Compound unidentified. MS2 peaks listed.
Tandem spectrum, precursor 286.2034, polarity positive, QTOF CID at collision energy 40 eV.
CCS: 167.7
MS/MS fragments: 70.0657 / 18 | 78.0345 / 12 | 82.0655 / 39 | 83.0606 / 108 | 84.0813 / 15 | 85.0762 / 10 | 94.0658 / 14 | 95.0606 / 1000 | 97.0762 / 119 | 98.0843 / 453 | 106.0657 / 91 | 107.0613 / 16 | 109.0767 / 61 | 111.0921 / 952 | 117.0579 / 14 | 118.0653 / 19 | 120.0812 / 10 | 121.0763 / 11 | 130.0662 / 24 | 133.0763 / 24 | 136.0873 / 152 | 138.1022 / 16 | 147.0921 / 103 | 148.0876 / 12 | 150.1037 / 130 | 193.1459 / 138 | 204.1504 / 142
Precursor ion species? [M+H]+
What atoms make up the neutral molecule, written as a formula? C16H23N5
2D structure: Cn1ccnc1CN1CCN(CCc2ccccn2)CC1
